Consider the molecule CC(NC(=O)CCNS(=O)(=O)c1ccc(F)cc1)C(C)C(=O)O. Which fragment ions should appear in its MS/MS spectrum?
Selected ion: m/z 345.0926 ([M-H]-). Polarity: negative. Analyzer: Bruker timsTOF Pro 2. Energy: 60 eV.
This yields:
Peak m/z  rel_int
77.9658  60
78.9737  95
79.9816  205
90.0349  57
95.0309  64
110.0417  937
111.0250  54
116.0710  86
158.9914  41
174.0038  1000
